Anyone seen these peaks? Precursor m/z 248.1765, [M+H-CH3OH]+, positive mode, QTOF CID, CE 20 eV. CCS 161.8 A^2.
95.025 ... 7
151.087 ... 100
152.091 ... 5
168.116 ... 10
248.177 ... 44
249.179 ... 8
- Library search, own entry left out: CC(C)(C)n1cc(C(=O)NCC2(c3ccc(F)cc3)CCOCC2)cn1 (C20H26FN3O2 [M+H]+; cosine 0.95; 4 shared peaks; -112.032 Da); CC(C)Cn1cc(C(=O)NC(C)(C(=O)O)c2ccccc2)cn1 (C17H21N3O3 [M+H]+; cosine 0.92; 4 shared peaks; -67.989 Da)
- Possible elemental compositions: C8H25N9S (+0.3 ppm), C15H25N3O2 (+2.7 ppm), C8H22FN9O (+8.3 ppm), C12H29N3O2S (-9.3 ppm); 8 CHNOPSFCl formulas within 10 ppm
- Formula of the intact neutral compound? C15H25N3O2
- Give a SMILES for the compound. COC1(C(C)NC(=O)c2cnn(CC(C)C)c2)CCC1
